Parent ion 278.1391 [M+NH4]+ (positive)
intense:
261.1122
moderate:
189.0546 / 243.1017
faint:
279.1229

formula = C15H16O4
precursor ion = C15H20NO4+
fragments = 261.1122 C15H17O4+; 243.1017 C15H15O3+; 189.0546 C11H9O3+
neutral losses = H3N (ammonia from the adduct) to 261.1122
np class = Shikimates and Phenylpropanoids > Coumarins
smiles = COc1ccc2ccc(=O)oc2c1CC(=O)C(C)C
name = Isomeranzin
instrument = Orbitrap ID-X
collision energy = NCE 15
